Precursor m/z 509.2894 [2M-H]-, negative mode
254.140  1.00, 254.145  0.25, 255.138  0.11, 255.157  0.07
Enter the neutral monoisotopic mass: 255.1471. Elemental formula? C13H21NO4. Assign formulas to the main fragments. 254.140 C13H20NO4-. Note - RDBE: 4. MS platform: Bruker timsTOF Pro 2. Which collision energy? 20 eV. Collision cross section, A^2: 227.3.
